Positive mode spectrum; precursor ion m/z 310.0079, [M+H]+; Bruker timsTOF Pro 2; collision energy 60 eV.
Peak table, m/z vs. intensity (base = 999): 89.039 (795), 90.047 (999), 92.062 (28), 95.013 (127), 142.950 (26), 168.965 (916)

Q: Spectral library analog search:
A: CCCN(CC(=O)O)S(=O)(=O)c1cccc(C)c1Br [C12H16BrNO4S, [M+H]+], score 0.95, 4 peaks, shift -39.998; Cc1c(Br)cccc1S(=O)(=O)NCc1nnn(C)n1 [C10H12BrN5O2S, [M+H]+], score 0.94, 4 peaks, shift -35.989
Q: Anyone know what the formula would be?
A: C13H12BrNO3
Q: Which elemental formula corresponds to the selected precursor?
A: C13H13BrNO3+
Q: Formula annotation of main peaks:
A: 168.965 C7H6Br+, 90.047 C7H6+, 89.039 C7H5+
Q: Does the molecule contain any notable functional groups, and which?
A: amide, methoxy, benzene ring, furan, aryl bromide
Q: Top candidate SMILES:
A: C(=O)(NCc1cc(Br)ccc1OC)c1ccco1
